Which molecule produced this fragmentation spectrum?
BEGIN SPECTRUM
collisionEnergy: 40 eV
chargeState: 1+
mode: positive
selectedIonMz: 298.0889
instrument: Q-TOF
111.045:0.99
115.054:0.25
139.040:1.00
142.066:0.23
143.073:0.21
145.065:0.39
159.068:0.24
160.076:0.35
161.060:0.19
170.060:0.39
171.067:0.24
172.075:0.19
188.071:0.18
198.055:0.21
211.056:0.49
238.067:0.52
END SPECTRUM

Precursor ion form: [M+H]+
Formula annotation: C14H13F2NO4
In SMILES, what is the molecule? c1cc(NC(=O)c2ccc(COC)o2)cc(OC(F)F)c1
